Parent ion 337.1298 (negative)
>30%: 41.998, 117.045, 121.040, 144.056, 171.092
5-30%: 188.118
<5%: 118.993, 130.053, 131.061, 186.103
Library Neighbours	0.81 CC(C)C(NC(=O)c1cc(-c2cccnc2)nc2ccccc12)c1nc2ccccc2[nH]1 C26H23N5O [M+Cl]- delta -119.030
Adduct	[M-H]-
Formula	C18H18N4O3
Fragments	171.092 C11H11N2-, 121.040 C6H5N2O-, 41.998 CNO-
Smiles	CC(C)C(NC(=O)c1ccc(C(=O)O)cn1)c1nc2ccccc2[nH]1
Instrument	Orbitrap ID-X
Collision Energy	60% (normalized)
